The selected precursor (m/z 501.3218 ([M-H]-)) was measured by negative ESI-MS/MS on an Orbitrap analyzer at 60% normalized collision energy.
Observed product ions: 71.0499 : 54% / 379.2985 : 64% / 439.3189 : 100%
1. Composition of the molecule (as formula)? C30H46O6
2. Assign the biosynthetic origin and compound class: Terpenoids > Triterpenoids
3. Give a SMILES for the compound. CC1CCC2(C(=O)O)CCC3(C)C(=CCC4C5(C)CCC(O)C(C)(C(=O)O)C5CCC43C)C2C1(C)O
4. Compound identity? Ilexgenin A
